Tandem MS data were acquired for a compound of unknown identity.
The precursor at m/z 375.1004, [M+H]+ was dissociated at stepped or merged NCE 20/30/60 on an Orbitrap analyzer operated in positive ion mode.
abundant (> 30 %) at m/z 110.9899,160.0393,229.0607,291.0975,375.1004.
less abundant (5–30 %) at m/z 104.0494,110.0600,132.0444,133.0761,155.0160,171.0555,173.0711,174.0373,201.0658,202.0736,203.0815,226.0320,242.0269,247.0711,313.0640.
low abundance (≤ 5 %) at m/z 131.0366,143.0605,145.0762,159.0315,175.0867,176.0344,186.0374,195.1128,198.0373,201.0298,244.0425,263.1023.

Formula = C18H18N2O5S
Smiles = O=C(C1=C(O)C(=O)N(CCOCCO)C1c1ccccn1)c1cccs1
Name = 4-hydroxy-1-[2-(2-hydroxyethoxy)ethyl]-2-pyridin-2-yl-3-(thiophene-2-carbonyl)-2H-pyrrol-5-one
